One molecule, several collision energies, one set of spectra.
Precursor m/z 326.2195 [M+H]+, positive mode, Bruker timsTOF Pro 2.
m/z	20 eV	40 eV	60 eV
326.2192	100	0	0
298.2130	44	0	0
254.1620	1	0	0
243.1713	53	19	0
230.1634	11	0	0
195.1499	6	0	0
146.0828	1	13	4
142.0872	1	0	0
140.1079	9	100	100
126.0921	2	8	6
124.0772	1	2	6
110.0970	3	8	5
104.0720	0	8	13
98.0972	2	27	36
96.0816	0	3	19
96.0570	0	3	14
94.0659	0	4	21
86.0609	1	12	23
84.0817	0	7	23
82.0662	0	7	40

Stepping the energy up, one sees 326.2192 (C15H28N5O3+) lose its lead to 140.1079 (C8H14NO+).
1. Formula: C15H27N5O3
2. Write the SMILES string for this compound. CN(C)C(=O)COCC1CN(Cc2cnnn2C)CC(C)(C)O1
